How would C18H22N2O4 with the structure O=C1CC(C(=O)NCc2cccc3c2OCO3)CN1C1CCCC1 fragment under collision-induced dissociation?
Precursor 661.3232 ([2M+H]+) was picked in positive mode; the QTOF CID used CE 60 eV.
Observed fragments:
135.0448 | 100 = C8H7O2+,
98.0965 | 24 = C6H12N+,
331.1667 | 8 = C18H23N2O4+,
263.1024 | 7 = C13H15N2O4+,
234.0772 | 6 = C12H12NO4+
CCS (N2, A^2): 250.7
